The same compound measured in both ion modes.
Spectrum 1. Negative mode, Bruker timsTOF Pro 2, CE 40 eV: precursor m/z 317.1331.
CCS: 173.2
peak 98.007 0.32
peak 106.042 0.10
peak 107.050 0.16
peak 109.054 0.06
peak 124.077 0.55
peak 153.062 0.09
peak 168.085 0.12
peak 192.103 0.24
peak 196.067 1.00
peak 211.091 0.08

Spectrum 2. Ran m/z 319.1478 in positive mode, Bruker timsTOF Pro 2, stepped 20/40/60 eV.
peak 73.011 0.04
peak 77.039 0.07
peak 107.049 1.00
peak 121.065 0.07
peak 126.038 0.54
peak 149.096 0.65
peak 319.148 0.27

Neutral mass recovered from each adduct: 318.1404 from 317.1331 as [M-H]-, 318.1405 from 319.1478 as [M+H]+.
- What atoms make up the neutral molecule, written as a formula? C17H22N2O2S
- Major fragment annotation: from the [M-H]- precursor, 196.067 C9H12N2OS-, 192.103 C11H14NO2-, 124.077 C7H10NO-, 107.050 C7H7O-, 98.007 C4H4NS-
- What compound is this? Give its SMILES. Cc1cnc(C(C)NC(=O)C(C)(C)Cc2ccc(O)cc2)s1
